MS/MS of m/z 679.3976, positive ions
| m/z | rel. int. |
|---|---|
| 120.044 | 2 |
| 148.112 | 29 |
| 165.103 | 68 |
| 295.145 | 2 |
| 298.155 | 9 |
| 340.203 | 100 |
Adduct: [2M+H]+
Neutral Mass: 339.1947
Formula: C20H25N3O2
Smiles: C(=O)(c1ccc(NC(=O)CNc2ccccc2C(C)C)cc1)N(C)C
Instrument: Bruker timsTOF Pro 2
Collision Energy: 40 eV
Ccs: 266.9
